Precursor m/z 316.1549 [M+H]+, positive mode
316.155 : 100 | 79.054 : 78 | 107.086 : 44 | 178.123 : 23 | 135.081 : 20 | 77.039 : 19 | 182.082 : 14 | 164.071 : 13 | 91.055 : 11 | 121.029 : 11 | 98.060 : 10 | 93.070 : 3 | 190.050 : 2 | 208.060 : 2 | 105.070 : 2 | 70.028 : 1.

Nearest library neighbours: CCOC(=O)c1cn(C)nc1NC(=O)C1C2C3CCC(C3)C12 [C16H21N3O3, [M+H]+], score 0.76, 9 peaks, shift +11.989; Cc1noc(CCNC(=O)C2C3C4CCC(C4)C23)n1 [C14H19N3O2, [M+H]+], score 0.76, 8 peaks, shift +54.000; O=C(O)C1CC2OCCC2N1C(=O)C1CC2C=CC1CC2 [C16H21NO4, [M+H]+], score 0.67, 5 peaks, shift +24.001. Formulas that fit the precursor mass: C9H23FN5O4P (+1.4 ppm), C18H21NO4 (+1.8 ppm), C13H27F2NOS2 (-8.2 ppm); 35 CHNOPSFCl formulas within 10 ppm. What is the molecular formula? C18H21NO4. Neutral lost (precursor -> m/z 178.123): C7H6O3. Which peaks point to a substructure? 77.039 = phenyl. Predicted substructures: carboxylic acid; amide; benzene ring. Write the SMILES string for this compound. O=C(O)c1ccc(OCCNC(=O)C2CC3CC2C2CC32)cc1. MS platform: Bruker timsTOF Pro 2. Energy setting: 20/40/60 eV combined. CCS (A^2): 181.0.
